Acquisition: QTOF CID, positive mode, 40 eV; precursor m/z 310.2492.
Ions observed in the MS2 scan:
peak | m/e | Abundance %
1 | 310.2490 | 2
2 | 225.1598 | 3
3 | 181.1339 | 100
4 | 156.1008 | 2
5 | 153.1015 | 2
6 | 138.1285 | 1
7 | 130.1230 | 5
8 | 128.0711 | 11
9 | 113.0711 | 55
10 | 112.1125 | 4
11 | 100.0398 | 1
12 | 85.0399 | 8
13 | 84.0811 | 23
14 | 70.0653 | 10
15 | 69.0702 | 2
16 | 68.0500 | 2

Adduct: [M+H]+
Precursor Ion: C17H32N3O2+
Diagnostic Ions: 84.0811 = tetrahydropyridinium (piperidine type), 70.0653 = pyrrolinium (proline/pyrrolidine immonium)
Formula: C17H31N3O2
Rdbe: 4
Groups: tertiary amine, urea, piperidine, pyrrolidine
Smiles: CCOC1CCN(C(=O)NC2CCN(C3CCCC3)C2)CC1
